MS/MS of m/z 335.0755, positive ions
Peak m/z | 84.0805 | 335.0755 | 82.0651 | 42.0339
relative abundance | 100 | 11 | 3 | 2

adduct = [M+H]+
formula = C16H19BrN2O
fragments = 84.0805 C5H10N+
smiles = CC(=O)n1cc(CC2CCCN2C)c2cc(Br)ccc21
instrument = Orbitrap ID-X, MSn scans merged into one pseudo-MS2
collision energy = stepped or merged NCE 20/30/40/60
